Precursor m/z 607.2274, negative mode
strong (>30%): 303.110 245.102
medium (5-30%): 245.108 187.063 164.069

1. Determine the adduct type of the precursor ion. [2M-H]-
2. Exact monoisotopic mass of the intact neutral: 304.1172
3. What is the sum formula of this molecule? C14H16N4O4
4. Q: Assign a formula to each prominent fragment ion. 303.110 C14H15N4O4-
5. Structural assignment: CN(Cc1cn(C)nn1)C(=O)c1cccc(OCC(=O)O)c1
6. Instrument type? Bruker timsTOF Pro 2
7. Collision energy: 20/40/60 eV combined
8. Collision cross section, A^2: 228.7
